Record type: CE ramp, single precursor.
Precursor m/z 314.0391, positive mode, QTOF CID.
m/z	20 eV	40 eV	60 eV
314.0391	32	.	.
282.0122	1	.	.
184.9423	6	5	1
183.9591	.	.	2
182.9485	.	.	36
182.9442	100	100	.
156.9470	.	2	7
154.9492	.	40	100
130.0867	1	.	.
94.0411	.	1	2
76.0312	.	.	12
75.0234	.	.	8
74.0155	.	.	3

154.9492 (C6H4Br+) becomes the base peak at high energy, while 182.9442 (C7H4BrO+) holds that role at low energy.
What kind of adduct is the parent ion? [M+H]+
Major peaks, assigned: 182.9442 C7H4BrO+; 154.9492 C6H4Br+; 76.0312 C6H4+
Deduce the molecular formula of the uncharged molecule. C13H16BrNO3
Propose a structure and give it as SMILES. COC1CN(C(=O)c2ccccc2Br)CC1OC
Which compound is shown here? (3R,4S)-1-(2-bromobenzoyl)-3,4-dimethoxypyrrolidine
